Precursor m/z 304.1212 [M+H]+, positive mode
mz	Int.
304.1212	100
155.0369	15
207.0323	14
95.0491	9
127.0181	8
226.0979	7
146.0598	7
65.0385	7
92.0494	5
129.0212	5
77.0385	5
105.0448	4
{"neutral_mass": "303.1138", "formula": "C16H18ClN3O", "fragments": "226.0979 C13H12N3O+; 207.0323 C10H8ClN2O+; 65.0385 C5H5+", "diagnostic_ions": "77.0385 = phenyl", "smiles": "CC1CCN(c2cnn(-c3ccccc3)c(=O)c2Cl)CC1", "instrument": "Orbitrap ID-X, MSn scans merged into one pseudo-MS2", "collision_energy": "NCE 20/40/45/60 merged"}
